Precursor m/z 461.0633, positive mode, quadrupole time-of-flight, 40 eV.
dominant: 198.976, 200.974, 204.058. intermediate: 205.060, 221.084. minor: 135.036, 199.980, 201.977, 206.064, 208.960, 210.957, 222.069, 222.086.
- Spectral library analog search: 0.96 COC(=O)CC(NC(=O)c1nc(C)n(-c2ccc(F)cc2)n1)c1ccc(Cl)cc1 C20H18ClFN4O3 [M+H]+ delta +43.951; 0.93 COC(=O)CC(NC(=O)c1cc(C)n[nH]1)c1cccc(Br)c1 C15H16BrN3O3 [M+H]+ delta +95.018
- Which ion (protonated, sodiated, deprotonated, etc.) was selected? [M+H]+
- Proposed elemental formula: C20H18BrFN4O3
- What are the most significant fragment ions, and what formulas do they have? 221.084 C10H10FN4O+; 208.960 C9H6BrO+; 204.058 C10H7FN3O+
- What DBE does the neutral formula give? 13
- Predicted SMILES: c1(Br)ccc(C(CC(=O)OC)NC(=O)c2nc(C)n(-c3ccc(F)cc3)n2)cc1
